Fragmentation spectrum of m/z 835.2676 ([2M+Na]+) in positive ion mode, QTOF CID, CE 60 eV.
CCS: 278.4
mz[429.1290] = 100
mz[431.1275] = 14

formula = C20H26N2O3S2
precursor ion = C40H52N4NaO6S4+
